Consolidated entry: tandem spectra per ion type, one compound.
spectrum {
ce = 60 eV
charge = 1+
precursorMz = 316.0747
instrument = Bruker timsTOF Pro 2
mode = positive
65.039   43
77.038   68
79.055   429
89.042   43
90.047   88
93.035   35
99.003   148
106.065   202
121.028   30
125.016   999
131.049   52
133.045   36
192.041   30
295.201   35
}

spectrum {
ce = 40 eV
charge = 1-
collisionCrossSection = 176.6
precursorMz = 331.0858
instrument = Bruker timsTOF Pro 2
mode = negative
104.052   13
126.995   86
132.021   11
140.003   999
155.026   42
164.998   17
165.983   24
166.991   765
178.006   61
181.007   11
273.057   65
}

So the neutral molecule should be 332.0940 from 316.0747 as [M+H-NH3]+; 332.0931 from 331.0858 as [M-H]-.
Assigned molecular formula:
C17H17ClN2O3
Which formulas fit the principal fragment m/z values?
from the [M-H]- precursor, 273.057 C15H12ClNO2-; 178.006 C9H5ClNO-; 166.991 C8H4ClO2-; 140.003 C7H5ClO-; 126.995 C6H4ClO-
Connectivity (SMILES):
COc1ccc(Cl)cc1CC(=O)NC(C(N)=O)c1ccccc1
